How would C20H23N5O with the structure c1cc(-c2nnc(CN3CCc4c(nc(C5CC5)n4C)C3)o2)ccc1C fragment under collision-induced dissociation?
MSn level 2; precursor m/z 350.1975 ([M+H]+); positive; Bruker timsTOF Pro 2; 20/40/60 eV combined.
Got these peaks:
peak 119.050 9
peak 133.077 3 [C8H9N2+]
peak 134.084 8 [C8H10N2+]
peak 149.108 100 [C9H13N2+]
peak 161.108 11 [C10H13N2+]
peak 173.071 3 [C10H9N2O+]
peak 190.134 41 [C11H16N3+]
peak 350.199 52 [C20H24N5O+]
